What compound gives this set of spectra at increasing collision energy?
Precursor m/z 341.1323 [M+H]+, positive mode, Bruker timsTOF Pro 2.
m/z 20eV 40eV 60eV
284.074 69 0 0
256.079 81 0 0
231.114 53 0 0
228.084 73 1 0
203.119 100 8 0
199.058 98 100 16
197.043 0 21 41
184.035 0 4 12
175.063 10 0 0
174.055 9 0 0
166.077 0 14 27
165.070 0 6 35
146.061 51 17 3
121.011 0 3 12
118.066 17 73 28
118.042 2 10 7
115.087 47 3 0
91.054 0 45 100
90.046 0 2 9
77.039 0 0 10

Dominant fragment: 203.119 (C12H15N2O+) at low energy, 91.054 (C7H7+) at high energy.
{"fragments": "284.074 C16H14NO2S+, 256.079 C15H14NOS+, 231.114 C13H15N2O2+, 228.084 C14H14NS+, 203.119 C12H15N2O+, 199.058 C13H11S+, 197.043 C13H9S+, 175.063 C10H9NO2+", "formula": "C19H20N2O2S", "smiles": "c1ccccc1C(Sc1ccccc1)C(=O)NCC(=O)NC1CC1"}
